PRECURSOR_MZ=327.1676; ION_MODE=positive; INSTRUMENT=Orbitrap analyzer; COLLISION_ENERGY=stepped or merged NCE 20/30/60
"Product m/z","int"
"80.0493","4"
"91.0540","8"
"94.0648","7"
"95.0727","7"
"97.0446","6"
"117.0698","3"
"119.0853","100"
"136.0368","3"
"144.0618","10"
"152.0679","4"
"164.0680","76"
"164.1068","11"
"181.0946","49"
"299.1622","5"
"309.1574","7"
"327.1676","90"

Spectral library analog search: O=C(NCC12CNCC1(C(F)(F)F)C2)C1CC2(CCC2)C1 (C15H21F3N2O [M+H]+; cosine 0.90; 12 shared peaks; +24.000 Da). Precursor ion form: [M+H]+. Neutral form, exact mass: 326.1606. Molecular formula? C17H21F3N2O. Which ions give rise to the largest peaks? 181.0946 C7H12F3N2+; 164.0680 C7H9F3N+; 119.0853 C9H11+. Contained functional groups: amide; secondary amine; benzene ring; piperidine; pyrrolidine; trifluoromethyl. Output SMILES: CCc1cccc(CC(=O)NCC23CNCC2(C(F)(F)F)C3)c1.
